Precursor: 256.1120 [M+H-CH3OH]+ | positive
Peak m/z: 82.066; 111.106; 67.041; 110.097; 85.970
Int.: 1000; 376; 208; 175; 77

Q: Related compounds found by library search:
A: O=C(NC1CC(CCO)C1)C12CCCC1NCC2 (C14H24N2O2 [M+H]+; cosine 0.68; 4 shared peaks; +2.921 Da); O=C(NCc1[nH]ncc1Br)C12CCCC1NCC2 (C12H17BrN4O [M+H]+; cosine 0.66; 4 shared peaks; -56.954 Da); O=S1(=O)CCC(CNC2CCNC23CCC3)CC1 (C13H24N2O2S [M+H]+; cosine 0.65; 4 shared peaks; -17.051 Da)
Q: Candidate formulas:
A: C12H19ClFN5 (-1.3 ppm), C12H21N3O3S (+2.0 ppm), C7H22ClN7OS (+5.0 ppm), C14H22ClNO3 (+7.4 ppm), C12H21F4NS (-7.5 ppm); 26 CHNOPSFCl formulas within 10 ppm
Q: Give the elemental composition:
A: C12H21N3O3S
Q: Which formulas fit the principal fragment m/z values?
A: 111.106 C7H13N+; 110.097 C7H12N+; 85.970 C2NOS+; 82.066 C5H8N+; 67.041 C4H5N+
Q: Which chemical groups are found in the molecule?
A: methoxy, sulfonamide, pyrazole
Q: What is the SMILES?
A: COCC1CCCN(S(=O)(=O)c2cnn(C)c2)CC1
Q: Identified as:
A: 4-(methoxymethyl)-1-[(1-methyl-1H-pyrazol-4-yl)sulfonyl]azepane
Q: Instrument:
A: Bruker timsTOF Pro 2
Q: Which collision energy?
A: 60 eV
Q: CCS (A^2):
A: 150.5
